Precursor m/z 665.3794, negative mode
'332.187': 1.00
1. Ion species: [2M-H]-
2. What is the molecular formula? C19H27NO4
3. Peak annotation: 332.187 C19H26NO4-
4. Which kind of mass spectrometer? Bruker timsTOF Pro 2
5. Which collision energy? 40 eV
6. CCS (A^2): 260.0
